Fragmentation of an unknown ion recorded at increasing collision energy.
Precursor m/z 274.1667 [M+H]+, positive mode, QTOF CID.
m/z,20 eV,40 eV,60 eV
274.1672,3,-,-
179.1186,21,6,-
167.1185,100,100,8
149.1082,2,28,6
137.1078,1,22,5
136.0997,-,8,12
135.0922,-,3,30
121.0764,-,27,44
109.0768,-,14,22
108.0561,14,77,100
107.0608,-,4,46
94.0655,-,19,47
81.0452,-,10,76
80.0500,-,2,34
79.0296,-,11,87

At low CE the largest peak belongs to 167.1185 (C9H15N2O+); by high CE, 108.0561 (C5H6N3+) is largest.
fragments: 179.1186 C10H15N2O+, 167.1185 C9H15N2O+, 149.1082 C9H13N2+, 137.1078 C8H13N2+, 136.0997 C8H12N2+, 135.0922 C8H11N2+, 121.0764 C7H9N2+, 109.0768 C6H9N2+
formula: C14H19N5O
smiles: CCn1cc(C2OCCC2CNc2cnccn2)cn1
